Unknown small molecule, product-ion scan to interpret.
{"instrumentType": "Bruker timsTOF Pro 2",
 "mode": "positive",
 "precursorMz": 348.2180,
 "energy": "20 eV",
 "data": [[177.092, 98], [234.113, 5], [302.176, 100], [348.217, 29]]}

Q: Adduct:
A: [M+H]+
Q: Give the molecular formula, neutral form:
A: C20H29NO4
Q: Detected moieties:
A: amide; benzene ring
Q: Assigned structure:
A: CCOC1CC(CCNC(=O)C(C)(C)c2ccc3c(c2)OCCO3)C1
